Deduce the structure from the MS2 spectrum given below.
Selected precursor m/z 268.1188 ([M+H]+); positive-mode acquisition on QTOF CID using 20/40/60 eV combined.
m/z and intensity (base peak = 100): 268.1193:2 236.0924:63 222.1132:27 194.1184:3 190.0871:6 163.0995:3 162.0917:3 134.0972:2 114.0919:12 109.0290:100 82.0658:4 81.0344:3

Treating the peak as [M+H]+ leaves a neutral of 268.1188 - 1.0073 = 267.1115 Da.
10 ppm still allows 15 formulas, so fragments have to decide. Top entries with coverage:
C13H17NO5 +3.2 ppm, 96%
C11H14FN5O2 -6.1 ppm, 59%
C7H18N5O4P +7.0 ppm, 53%
C12H18N3O2P -8.0 ppm, 58%
Record: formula C13H17NO5; mass accuracy +3.2 ppm; RDBE 6; chosen by fragment support.
Main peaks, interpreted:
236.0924 C12H14NO4+, loss of methanol (CH4O)
222.1132 C12H16NO3+, loss of formic acid (or H2O + CO) (CH2O2)
190.0871 C11H12NO2+, loss of C2H6O3
114.0919 C6H12NO+, loss of C7H6O4
109.0290 C6H5O2+, loss of C7H13NO3
These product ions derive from COCC1(C(=O)O)CCCN1C(=O)c1occc1C, molecular formula C13H17NO5.
